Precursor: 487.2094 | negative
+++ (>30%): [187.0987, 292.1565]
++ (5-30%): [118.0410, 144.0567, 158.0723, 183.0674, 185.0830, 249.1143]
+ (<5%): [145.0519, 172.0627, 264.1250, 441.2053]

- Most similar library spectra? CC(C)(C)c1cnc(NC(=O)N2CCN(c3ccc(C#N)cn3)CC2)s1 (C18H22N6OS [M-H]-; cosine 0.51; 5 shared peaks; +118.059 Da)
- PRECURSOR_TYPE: [M+HCOO]-
- Neutral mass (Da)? 442.2117
- Identify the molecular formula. C25H26N6O2
- Fragmentation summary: 292.1565 C17H18N5-; 249.1143 C15H13N4-; 187.0987 C10H11N4-; 185.0830 C10H9N4-; 183.0674 C10H7N4-; 158.0723 C9H8N3-; 144.0567 C8H6N3-; 118.0410 C6H4N3-
- What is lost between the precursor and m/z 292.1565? C9H9NO4
- Is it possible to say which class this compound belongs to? Benzenoids > Benzene and substituted derivatives
- Which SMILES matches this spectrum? c12cccnc1N=C(NCc1ccccc1)C1(CCN(C(=O)Nc3ccc(OC)cc3)C1)N2
- Which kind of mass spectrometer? Orbitrap ID-X, MSn scans merged into one pseudo-MS2
- CE: merged NCE 15/20/40/60
